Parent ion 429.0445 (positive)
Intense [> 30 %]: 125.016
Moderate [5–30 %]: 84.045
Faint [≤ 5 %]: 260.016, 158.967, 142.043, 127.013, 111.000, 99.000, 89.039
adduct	[M+H]+
neutral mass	428.0364
formula	C18H18Cl2N2O4S
precursor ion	C18H19Cl2N2O4S+
fragments	125.016 C7H6Cl+; 84.045 C4H6NO+
groups	amide; sulfonamide; benzene ring; morpholine; aryl chloride
smiles	c1cccc(S(=O)(=O)N2CCOC(C(=O)NCc3ccccc3Cl)C2)c1Cl
instrument	Bruker timsTOF Pro 2
collision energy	40 eV
ccs	189.6
